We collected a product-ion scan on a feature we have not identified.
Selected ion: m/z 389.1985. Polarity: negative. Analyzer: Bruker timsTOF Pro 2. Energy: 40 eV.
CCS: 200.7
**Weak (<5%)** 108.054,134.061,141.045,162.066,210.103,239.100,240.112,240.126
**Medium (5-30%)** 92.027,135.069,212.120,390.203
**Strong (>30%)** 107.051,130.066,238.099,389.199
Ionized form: [M-H]-
Top-ranked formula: C23H26N4O2
What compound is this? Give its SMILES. c1(-n2nc(C3CC3)c(C)c2NC(=O)N(C)Cc2cccc(OC)c2)ccccc1
